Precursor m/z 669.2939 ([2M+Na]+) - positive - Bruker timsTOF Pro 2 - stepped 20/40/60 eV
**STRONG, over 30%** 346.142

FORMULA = C20H21NO3
